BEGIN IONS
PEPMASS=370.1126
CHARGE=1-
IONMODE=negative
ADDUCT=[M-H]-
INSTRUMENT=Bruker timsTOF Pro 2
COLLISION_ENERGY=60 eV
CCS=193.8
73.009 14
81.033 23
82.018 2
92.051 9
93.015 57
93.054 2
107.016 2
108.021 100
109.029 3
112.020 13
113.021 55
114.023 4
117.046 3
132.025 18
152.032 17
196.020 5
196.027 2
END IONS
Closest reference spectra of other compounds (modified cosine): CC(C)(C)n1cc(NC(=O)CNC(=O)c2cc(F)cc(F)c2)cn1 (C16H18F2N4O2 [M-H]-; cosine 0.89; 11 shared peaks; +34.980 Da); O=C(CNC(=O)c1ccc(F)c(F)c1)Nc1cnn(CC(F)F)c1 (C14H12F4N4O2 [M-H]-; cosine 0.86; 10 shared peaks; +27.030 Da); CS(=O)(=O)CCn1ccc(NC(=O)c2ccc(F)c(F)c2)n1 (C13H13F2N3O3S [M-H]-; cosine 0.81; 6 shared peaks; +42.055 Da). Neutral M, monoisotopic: 371.1194. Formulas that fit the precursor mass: C18H15F2N5O2 (+1.3 ppm), C14H22N5O3PS (+4.8 ppm), C14H26ClNO6S (+7.9 ppm); 101 CHNOPSFCl formulas within 10 ppm. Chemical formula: C18H15F2N5O2. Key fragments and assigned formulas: 152.032 C8H4F2N-, 132.025 C8H3FN-, 113.021 C6H3F2-, 92.051 C6H6N-. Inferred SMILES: O=C(CNC(=O)c1cc(F)cc(F)c1)Nc1cnn(Cc2ccncc2)c1.
